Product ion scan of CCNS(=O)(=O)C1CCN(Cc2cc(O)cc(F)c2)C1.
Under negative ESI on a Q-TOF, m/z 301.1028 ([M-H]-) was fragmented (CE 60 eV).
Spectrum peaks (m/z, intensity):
BIG PEAKS: 63.9628,64.9702,124.0331
MID-SIZE PEAKS: 105.0346,108.0121
SMALL PEAKS: 162.0357
